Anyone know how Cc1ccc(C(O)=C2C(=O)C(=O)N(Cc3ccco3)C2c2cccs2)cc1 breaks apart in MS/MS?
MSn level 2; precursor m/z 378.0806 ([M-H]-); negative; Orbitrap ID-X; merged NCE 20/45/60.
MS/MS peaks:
378.0801 999 C21H16NO4S-
82.9955 978 C4H3S-
227.0527 194 C14H11OS-
199.0578 153 C13H11S-
143.0495 148 C10H7O-
255.0477 45 C15H11O2S-
42.0101 28
41.9980 27 CNO-
